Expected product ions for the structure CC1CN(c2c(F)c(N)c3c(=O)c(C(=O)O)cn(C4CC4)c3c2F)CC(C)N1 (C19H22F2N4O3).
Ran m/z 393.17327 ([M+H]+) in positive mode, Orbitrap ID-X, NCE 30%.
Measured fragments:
strong (>30%): 349.18302 [C18H23F2N4O+] 292.12542 [C15H16F2N3O+]
medium (5-30%): 393.17293 [C19H23F2N4O3+] 329.17687 [C18H22FN4O+] 306.14090 [C16H18F2N3O+] 251.08610 237.08315 [C12H11F2N2O+] 98.09619 [C6H12N+] 84.08053 [C5H10N+] 58.06496 [C3H8N+]
weak (<5%): 265.10239 252.09358
